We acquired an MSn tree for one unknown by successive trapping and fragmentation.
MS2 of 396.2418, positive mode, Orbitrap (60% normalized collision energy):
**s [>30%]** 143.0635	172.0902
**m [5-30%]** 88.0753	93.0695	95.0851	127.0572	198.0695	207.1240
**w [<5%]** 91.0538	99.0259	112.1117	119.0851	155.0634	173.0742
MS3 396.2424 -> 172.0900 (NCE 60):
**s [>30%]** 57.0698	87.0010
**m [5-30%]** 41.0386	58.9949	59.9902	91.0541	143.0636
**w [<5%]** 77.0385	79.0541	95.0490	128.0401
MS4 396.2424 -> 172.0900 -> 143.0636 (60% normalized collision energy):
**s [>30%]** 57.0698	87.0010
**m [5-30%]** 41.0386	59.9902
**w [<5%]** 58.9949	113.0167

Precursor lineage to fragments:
C19H34N5O2S+ -(C12H20N2O2)-> C7H14N3S+ -(CH3N)-> C6H11N2S+
{"adduct": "[M+H]+", "formula": "C19H33N5O2S", "smiles": "CC(C)(C)c1nnc(CNC(=O)NCC2(N3CCOCC3)CCCCC2)s1"}
